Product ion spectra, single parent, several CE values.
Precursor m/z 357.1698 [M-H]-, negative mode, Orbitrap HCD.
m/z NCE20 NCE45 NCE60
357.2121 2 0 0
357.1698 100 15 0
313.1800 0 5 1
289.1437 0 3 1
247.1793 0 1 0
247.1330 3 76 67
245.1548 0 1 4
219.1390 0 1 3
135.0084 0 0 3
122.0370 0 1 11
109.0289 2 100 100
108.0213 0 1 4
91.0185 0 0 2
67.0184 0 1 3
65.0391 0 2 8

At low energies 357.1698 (C21H25O5-) dominates the spectrum; 109.0289 (C6H5O2-) does so at high energies.
FORMULA: C21H26O5
CLASS: Organooxygen compounds
SMILES: O=C(CCCCCCCCc1ccc(O)c(O)c1)c1c(O)cccc1O
NAME: Malabaricone C
